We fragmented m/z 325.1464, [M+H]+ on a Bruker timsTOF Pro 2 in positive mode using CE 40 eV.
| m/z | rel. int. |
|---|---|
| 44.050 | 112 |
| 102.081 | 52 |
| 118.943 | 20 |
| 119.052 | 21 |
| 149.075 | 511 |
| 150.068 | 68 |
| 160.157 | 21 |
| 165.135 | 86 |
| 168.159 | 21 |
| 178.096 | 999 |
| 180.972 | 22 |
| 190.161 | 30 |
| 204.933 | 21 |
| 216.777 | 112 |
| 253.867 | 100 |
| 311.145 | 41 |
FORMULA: C18H17FN4O
SMILES: C1CCC(c2ccc(F)cc2)N1Cc1nc(-c2ccccn2)no1
NAME: 2-(5-{[2-(4-fluorophenyl)pyrrolidin-1-yl]methyl}-1,2,4-oxadiazol-3-yl)pyridine
